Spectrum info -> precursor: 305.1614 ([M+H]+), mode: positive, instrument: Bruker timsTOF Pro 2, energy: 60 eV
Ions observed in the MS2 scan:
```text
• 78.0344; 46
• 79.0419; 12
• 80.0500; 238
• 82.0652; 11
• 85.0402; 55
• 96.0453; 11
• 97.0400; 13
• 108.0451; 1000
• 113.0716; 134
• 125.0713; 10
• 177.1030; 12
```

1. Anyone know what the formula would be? C15H20N4O3
2. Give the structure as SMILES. CCn1cc(OC2COCC2NC(=O)c2[nH]ccc2C)cn1
